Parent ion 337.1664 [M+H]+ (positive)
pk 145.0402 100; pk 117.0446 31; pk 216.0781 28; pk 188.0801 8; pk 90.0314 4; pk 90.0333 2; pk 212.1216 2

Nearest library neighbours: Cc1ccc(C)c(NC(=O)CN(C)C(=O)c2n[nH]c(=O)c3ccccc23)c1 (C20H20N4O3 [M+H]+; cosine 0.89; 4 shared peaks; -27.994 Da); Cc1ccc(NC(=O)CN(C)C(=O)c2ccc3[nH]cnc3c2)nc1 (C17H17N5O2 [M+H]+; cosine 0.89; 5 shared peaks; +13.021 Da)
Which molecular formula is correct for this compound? C19H20N4O2
Formula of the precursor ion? C19H21N4O2+
Best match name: 2-[1-(1H-1,3-benzodiazol-5-yl)-N-methylformamido]-N-(2-ethylphenyl)acetamide
Identify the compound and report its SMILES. CCc1ccccc1NC(=O)CN(C)C(=O)c1ccc2[nH]cnc2c1
Instrument: Bruker timsTOF Pro 2
Which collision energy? stepped 20/40/60 eV
CCS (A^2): 246.3
